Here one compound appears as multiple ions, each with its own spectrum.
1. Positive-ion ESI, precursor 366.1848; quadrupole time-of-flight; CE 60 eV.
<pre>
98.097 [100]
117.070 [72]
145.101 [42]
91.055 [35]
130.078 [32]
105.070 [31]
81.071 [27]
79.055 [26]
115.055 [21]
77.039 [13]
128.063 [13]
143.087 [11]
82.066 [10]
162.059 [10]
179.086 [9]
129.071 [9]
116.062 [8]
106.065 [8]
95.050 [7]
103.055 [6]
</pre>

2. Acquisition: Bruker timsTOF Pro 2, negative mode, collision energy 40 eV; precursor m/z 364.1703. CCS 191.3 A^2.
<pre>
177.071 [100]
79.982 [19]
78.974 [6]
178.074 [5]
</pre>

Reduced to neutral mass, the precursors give 365.1775 from 366.1848 as [M+H]+; 365.1776 from 364.1703 as [M-H]-.
Determine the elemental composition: C18H27N3O3S. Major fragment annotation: from the [M+H]+ precursor, 145.101 C11H13+; 130.078 C10H10+; 117.070 C9H9+; 98.097 C6H12N+; 91.055 C7H7+. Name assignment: 4-(sulfamoylmethyl)-N-[(1,2,3,4-tetrahydronaphthalen-1-yl)methyl]piperidine-1-carboxamide. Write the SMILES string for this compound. c1ccc2c(c1)CCCC2CNC(=O)N1CCC(CS(N)(=O)=O)CC1.
